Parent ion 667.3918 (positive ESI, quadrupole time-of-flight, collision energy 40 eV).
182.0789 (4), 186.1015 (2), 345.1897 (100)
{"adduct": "[2M+Na]+", "formula": "C16H26N4O3", "rdbe": "6", "smiles": "C(NC(=O)Nc1cc(C#N)cn1C(C)(C)C)C(C)(O)CCOC"}
